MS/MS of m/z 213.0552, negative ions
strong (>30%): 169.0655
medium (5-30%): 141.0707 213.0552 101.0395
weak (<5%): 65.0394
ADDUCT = [M-H]-
FORMULA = C13H10O3
FRAGMENTS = 169.0655 C12H9O-; 141.0707 C11H9-
NEUTRAL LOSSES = CO2 (carbon dioxide) to 169.0655
SMILES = O=C(O)c1ccc(-c2cccc(O)c2)cc1
INSTRUMENT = Orbitrap ID-X, MSn scans merged into one pseudo-MS2
COLLISION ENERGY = stepped or merged NCE 20/30/40/60
